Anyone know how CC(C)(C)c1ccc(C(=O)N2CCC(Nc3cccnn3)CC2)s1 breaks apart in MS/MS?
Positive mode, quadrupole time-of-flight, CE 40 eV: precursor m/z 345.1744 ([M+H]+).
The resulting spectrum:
105.071 (5) 106.078 (3) 124.034 (2) 139.058 (8) 152.030 (4) 167.053 (100) 205.109 (3)
Ion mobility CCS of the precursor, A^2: 183.4
